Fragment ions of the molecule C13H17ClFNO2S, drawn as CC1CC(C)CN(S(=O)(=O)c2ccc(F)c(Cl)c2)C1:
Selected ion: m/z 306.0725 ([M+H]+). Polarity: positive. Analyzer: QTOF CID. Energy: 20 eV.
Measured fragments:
dominant, > 30 % | 98.097, 113.121, 306.073
intermediate, 5–30 % | 97.102, 112.113, 192.953, 221.979
minor, ≤ 5 % | 70.066
